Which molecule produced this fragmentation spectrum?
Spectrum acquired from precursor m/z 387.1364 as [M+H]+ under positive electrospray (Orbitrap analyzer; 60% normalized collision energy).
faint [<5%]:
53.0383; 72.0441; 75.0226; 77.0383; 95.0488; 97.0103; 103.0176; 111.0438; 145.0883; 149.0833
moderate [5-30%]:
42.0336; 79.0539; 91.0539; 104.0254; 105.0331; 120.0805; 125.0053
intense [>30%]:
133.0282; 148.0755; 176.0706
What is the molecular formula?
C20H22N2O4S
Functional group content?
amide; benzene ring
Structure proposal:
CN(C)C(=O)c1cccc(C(=O)NC2CC(S(=O)(=O)c3ccccc3)C2)c1
